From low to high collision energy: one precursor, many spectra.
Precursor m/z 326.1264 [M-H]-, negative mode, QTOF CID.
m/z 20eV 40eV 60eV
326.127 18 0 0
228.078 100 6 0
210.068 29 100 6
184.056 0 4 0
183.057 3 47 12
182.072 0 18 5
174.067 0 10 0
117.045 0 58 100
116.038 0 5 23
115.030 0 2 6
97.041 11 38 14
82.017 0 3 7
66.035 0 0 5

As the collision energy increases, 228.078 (C12H10N3O2-) gives way to 117.045 (C7H5N2-) as the dominant ion.
What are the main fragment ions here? 228.078 C12H10N3O2-, 210.068 C12H8N3O-, 183.057 C11H7N2O-, 182.072 C11H8N3-, 117.045 C7H5N2-, 116.038 C7H4N2-, 97.041 C4H5N2O-. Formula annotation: C16H17N5O3. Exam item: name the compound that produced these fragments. (3R,4R)-1-(1H-indazole-7-carbonyl)-4-[(1-methyl-1H-pyrazol-4-yl)oxy]pyrrolidin-3-ol. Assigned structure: Cn1cc(OC2CN(C(=O)c3cccc4cn[nH]c34)CC2O)cn1.
